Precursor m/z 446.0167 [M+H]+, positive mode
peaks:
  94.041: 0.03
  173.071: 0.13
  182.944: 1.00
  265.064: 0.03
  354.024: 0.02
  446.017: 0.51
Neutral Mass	445.0096
Formula	C19H16BrN3O3S
Fragments	182.944 C7H4BrO+
Groups	amide; sulfone; benzene ring; aryl bromide
Smiles	CCS(=O)(=O)c1ccc(-c2ccc(NC(=O)c3ccccc3Br)cc2)nn1
Instrument	Orbitrap ID-X
Collision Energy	stepped or merged NCE 20/45/60
